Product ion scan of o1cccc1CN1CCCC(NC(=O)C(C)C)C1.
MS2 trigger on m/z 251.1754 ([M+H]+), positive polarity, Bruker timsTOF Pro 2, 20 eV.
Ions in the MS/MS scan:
strong (>30%): 81.034 [C5H5O+] 251.176 [C14H23N2O2+]
medium (5-30%): 164.108 [C10H14NO+] 169.134 [C9H17N2O+]
weak (<5%): 146.097 [C10H12N+] 154.123 [C9H16NO+] 171.150 [C9H19N2O+] 181.135 [C10H17N2O+]
